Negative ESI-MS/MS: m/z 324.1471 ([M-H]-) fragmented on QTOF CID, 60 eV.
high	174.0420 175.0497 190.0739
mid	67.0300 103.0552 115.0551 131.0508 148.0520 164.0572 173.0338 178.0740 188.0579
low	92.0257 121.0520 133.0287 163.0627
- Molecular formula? C17H19N5O2
- 2D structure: Cn1ncc2c(=O)[nH]c(N3CCOCC3Cc3ccccc3)nc21
